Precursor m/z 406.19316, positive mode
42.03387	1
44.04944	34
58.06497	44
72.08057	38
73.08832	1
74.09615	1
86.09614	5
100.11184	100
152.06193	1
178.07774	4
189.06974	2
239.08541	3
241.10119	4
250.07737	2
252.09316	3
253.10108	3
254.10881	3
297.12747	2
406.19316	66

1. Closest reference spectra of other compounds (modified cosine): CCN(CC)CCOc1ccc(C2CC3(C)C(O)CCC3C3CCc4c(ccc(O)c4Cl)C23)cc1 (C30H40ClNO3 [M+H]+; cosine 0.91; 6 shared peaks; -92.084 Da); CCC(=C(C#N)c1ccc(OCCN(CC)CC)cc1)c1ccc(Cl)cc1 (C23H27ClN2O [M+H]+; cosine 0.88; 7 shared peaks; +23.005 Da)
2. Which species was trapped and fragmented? [M+H]+
3. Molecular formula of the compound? C26H28ClNO
4. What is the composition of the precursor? C26H29ClNO+
5. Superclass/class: Stilbenes
6. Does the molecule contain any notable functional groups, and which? tertiary amine; benzene ring
7. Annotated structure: c1ccccc1C(Cl)=C(c1ccccc1)c1ccc(OCCN(CC)CC)cc1
8. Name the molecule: Enclomiphene
9. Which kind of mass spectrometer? Orbitrap ID-X, MSn scans merged into one pseudo-MS2
10. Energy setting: NCE 20/40/45/60 merged
